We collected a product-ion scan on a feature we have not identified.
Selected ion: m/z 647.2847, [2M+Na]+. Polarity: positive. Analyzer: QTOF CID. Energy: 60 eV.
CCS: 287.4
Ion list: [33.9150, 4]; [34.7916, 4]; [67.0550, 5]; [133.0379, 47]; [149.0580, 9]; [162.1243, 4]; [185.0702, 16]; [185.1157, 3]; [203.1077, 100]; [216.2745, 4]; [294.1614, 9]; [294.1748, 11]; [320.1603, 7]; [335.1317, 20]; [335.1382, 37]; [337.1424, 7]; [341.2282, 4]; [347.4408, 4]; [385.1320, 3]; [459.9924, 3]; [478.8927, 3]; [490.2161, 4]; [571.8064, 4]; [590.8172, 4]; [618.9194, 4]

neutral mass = 312.1474
precursor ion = C36H40N4NaO6+
fragments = 203.1077 C13H15O2+, 185.0702 C11H9N2O+, 133.0379 C5H6N2NaO+, 67.0550 C5H7+
formula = C18H20N2O3
rdbe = 10
groups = amide, benzene ring
smiles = O=C(NC1(c2ccc3c(c2)OCCO3)CCCC1)c1ccc[nH]1
name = N-[1-(2,3-dihydro-1,4-benzodioxin-6-yl)cyclopentyl]-1H-pyrrole-2-carboxamide
